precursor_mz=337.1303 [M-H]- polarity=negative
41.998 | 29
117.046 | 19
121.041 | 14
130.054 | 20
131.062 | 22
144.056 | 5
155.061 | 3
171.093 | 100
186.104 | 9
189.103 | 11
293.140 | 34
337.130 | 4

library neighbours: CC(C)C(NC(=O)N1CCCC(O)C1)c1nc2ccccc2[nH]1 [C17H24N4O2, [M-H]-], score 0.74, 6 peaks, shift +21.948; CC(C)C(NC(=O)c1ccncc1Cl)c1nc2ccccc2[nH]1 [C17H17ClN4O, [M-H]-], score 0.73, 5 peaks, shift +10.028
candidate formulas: C18H18N4O3 (-0.9 ppm), C10H22N6O5S (+1.0 ppm), C15H27FO3S2 (-2.9 ppm), C12H24Cl2N6O (-3.8 ppm); 27 CHNOPSFCl formulas within 5 ppm
formula: C18H18N4O3
groups: carboxylic acid, amide, benzene ring, pyridine, imidazole
smiles: C(C)(C)C(NC(=O)c1ccc(C(=O)O)cn1)c1nc2ccccc2[nH]1
instrument: Orbitrap ID-X, MSn scans merged into one pseudo-MS2
collision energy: stepped or merged NCE 20/30/40/60
